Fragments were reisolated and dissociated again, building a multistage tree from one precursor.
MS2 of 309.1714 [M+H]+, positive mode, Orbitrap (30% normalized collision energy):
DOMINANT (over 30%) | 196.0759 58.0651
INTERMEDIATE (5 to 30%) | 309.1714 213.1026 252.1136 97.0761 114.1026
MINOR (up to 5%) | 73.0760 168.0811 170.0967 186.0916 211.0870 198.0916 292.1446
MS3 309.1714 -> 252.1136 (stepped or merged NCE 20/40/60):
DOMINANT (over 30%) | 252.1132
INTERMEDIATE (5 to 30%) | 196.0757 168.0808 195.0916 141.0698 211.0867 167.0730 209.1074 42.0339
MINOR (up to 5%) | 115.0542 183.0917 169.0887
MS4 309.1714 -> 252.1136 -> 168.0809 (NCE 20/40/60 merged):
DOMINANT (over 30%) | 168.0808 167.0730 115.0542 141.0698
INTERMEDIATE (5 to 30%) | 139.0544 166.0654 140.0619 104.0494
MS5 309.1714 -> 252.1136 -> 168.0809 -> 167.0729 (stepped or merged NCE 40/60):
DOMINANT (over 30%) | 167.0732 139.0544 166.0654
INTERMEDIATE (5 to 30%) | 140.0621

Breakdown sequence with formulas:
C18H21N4O+ -(C3H7N)-> C15H14N3O+ -(C3H4N2O)-> C12H10N+ -(H)-> C12H9N+
Q: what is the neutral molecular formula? C18H20N4O. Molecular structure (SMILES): CNC(C)Cc1noc(-c2ccc(-c3ccccc3)nc2C)n1. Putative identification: methyl({1-[5-(2-methyl-6-phenylpyridin-3-yl)-1,2,4-oxadiazol-3-yl]propan-2-yl})amine.
